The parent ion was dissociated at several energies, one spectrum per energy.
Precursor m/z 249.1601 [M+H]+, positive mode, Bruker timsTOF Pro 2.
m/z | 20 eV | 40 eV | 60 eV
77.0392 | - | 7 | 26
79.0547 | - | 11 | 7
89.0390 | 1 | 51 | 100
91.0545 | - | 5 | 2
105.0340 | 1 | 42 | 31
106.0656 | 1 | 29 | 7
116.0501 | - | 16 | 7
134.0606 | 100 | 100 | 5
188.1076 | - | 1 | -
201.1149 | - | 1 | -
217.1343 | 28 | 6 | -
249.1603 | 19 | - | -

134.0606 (C8H8NO+) rules the low-energy spectrum, and 89.0390 (C7H5+) rules the high-energy one.
{"formula": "C14H20N2O2", "smiles": "COCC1CCCN1C(=O)c1ccc(CN)cc1"}
